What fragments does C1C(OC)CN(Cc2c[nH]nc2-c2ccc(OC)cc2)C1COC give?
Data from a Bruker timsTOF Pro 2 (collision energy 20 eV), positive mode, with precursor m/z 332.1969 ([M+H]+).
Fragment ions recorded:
114.0919 8
146.1185 84
151.0873 4
187.0875 100
332.1978 10
CCS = 175.1
